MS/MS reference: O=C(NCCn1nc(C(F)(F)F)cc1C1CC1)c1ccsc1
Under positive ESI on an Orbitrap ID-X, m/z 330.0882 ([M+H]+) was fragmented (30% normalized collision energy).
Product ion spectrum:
strong (>30%): 154.032 [C7H8NOS+] 110.990 [C5H3OS+]
medium (5-30%): 203.079 [C9H10F3N2+]
weak (<5%): 267.040 [C12H9F2N2OS+]
